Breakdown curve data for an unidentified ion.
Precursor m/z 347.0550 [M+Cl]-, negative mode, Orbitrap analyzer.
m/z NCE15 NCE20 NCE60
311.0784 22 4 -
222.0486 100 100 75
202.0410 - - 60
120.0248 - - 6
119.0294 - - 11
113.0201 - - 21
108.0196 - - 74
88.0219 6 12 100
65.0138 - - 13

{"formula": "C13H14F2N4OS", "smiles": "CC(C(N)=S)C(O)(Cn1cncn1)c1cc(F)ccc1F"}
